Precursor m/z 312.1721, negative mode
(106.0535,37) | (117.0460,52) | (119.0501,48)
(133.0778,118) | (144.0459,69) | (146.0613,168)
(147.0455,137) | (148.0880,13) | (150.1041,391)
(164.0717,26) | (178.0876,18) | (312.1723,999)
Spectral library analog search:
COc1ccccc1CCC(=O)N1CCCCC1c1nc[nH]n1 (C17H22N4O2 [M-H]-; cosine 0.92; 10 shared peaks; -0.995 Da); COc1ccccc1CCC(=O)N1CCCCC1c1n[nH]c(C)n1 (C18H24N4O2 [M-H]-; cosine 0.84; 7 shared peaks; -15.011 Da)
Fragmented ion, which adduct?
[M-H]-
Calc. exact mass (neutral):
313.1790
Candidate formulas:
C9H25FN7O2P (+0.8 ppm), C18H23N3O2 (+1.1 ppm), C10H27N5O4S (+3.2 ppm), C16H22F3N3 (+8.9 ppm); 26 CHNOPSFCl formulas within 10 ppm
Chemical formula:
C18H23N3O2
Which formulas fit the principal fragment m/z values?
150.1041 C8H12N3-, 147.0455 C9H7O2-, 146.0613 C9H8NO-, 144.0459 C9H6NO-, 133.0778 C8H9N2-
functional_groups:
amide; methoxy; benzene ring; piperidine; imidazole
Connectivity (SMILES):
COc1ccccc1CCC(=O)N1CCCCC1c1ncc[nH]1
Which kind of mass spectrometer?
Bruker timsTOF Pro 2
CE:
20/40/60 eV combined
CCS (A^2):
176.3
